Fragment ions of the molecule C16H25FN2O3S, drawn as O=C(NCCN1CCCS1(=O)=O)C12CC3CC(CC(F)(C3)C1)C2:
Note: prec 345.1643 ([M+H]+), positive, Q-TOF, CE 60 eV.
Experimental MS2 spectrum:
strong (>30%): 153.1080 [C10H14F+] 133.1016 [C10H13+]
medium (5-30%): 224.1448 [C13H19FNO+] 111.0608 [C7H8F+] 105.0702 [C8H9+] 105.0575 104.0497 97.0451 [C6H6F+] 93.0700 [C7H9+] 91.0543 [C7H7+] 77.0386 [C6H5+]
weak (<5%): 81.0700 [C6H9+]
CCS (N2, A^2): 177.7
